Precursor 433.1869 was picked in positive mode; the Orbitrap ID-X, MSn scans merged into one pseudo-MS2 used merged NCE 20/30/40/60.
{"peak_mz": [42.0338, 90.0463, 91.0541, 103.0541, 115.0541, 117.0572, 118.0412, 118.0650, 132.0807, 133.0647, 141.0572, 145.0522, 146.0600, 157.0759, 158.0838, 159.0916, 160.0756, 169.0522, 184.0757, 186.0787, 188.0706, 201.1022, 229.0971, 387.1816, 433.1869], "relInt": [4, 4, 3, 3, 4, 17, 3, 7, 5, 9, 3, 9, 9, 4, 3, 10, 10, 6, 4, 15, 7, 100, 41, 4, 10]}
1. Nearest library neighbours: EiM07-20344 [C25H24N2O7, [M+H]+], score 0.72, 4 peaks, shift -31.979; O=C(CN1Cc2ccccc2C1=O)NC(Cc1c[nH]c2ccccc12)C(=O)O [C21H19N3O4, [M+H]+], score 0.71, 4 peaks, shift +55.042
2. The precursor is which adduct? [M+H]+
3. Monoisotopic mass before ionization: 432.1798
4. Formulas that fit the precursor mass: C24H24N4O4 (-0.3 ppm), C15H34FN4O3PS2 (+0.5 ppm), C19H33ClF3O3P (-2.7 ppm), C23H28O8 (+2.8 ppm), C16H29Cl2F3N6 (+3.1 ppm); 83 CHNOPSFCl formulas within 5 ppm
5. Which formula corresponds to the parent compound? C24H24N4O4
6. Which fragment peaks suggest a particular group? 159.0916 = tryptophan immonium
7. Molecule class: Carboxylic acids and derivatives
8. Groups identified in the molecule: carboxylic acid, amide, methoxy, benzene ring, indole, pyrazole
9. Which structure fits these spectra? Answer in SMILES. COc1ccc(-c2n[nH]c(C)c2CC(=O)NC(Cc2c[nH]c3ccccc23)C(=O)O)cc1
